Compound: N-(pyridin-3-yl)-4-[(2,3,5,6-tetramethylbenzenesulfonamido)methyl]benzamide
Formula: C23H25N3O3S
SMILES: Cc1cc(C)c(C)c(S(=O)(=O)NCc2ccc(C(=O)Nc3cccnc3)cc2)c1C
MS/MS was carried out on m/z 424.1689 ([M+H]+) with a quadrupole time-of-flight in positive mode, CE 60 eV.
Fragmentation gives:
77.0391/13(C6H5+)  90.0469/47(C7H6+)  91.0546/32(C7H7+)
95.0612/22(C5H7N2+)  96.0447/17  105.0578/24(C7H7N+)
105.0706/71  115.0550/13(C9H7+)  117.0708/16(C9H9+)
118.0423/78  132.0452/21(C8H6NO+)  133.1020/100(C10H13+)
134.0610/27(C8H8NO+)  183.0923/17(C12H11N2+)  198.0794/44(C12H10N2O+)
226.0977/43(C13H12N3O+)
CCS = 199.8
